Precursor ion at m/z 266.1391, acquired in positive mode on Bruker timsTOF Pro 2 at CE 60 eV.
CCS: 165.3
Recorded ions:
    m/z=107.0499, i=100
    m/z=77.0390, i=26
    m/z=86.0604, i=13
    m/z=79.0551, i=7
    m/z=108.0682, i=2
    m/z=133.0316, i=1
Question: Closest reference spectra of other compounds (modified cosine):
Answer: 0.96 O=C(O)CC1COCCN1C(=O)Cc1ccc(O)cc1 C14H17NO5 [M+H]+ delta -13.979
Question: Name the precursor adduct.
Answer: [M+H]+
Question: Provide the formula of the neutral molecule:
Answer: C14H19NO4
Question: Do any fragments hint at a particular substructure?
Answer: 107.0499 = hydroxybenzyl, 77.0390 = phenyl
Question: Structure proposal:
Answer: C(C(=O)NCCCC(=O)O)c1ccc(OCC)cc1
